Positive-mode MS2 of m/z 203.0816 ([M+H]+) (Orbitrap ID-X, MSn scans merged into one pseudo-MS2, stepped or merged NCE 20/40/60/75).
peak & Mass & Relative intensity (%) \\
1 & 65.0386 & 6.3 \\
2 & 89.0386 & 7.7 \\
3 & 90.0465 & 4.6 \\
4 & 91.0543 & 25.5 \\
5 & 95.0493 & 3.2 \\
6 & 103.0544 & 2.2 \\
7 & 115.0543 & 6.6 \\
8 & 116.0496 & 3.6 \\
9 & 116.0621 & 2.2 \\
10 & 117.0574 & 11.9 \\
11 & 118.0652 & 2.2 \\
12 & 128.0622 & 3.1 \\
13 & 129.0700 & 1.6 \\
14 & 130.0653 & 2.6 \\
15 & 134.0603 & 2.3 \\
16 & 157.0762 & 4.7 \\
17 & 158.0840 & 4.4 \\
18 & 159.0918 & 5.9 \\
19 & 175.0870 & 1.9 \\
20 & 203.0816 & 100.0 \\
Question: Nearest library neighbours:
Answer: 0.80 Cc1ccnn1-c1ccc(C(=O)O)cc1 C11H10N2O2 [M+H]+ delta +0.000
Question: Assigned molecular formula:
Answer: C11H10N2O2
Question: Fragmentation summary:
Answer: 159.0918 C10H11N2+, 158.0840 C10H10N2+, 157.0762 C10H9N2+
Question: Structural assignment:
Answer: Cc1nnc2ccc(C(=O)O)cc2c1C
Question: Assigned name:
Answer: 3,4-dimethylcinnoline-6-carboxylic acid
